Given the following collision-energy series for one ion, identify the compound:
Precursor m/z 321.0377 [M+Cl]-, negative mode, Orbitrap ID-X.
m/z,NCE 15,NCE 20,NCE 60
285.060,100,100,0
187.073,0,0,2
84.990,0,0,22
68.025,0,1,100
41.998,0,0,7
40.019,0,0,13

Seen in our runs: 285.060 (C11H8F3N4O2-) tops the low-energy scan, 68.025 (C2H2N3-) tops the high-energy scan.
Question: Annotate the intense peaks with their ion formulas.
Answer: 285.060 C11H8F3N4O2-, 84.990 CF3O-, 68.025 C2H2N3-, 40.019 C2H2N-
Question: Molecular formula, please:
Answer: C11H9F3N4O2
Question: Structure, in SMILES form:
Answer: O=C(NCc1ccc(OC(F)(F)F)cc1)c1cn[nH]n1
